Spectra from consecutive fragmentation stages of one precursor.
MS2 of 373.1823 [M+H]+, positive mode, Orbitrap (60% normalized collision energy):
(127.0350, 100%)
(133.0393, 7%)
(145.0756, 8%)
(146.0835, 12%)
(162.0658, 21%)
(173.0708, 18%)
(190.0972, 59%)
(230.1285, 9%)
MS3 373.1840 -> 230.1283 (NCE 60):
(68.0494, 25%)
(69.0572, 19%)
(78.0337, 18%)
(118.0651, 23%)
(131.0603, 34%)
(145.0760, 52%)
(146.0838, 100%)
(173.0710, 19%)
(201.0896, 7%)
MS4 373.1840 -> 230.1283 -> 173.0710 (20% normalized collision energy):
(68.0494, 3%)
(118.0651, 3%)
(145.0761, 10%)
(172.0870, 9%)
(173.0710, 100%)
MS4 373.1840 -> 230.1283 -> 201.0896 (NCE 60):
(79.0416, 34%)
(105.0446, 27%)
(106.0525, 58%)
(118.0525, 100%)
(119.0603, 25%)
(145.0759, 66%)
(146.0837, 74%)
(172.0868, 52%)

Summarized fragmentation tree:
C20H23F2N4O+ -(C7H7F2N)-> C13H16N3O+ -(C3H7N)-> C10H9N2O+
C20H23F2N4O+ -(C7H7F2N)-> C13H16N3O+ -(C2H5)-> C11H11N3O+
Q: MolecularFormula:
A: C20H22F2N4O
Q: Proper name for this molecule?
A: N-CYCLOPROPYL-6-(3-{[(3,4-DIFLUOROPHENYL)METHYL]AMINO}PYRROLIDIN-1-YL)PYRIDINE-3-CARBOXAMIDE
Q: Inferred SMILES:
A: O=C(NC1CC1)c1ccc(N2CCC(NCc3ccc(F)c(F)c3)C2)nc1
